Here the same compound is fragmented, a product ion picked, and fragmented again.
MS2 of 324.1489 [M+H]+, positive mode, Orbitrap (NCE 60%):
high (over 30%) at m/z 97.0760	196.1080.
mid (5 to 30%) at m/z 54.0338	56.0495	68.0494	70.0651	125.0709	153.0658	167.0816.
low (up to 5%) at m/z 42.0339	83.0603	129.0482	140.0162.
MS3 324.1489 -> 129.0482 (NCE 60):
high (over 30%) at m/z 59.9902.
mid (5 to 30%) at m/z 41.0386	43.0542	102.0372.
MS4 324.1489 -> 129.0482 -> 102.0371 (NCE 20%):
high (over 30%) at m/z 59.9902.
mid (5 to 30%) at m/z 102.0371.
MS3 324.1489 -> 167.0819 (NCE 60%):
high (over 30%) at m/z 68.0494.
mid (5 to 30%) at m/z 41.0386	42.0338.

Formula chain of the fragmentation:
C14H22N5O2S+ -(C9H13N3O2)-> C5H9N2S+ -(CHN)-> C4H8NS+
C14H22N5O2S+ -(C6H11N3S)-> C8H11N2O2+
{"formula": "C14H21N5O2S", "smiles": "CCN1C(=O)C2CN(Cc3nc(C(C)C)ns3)CCN2C1=O"}
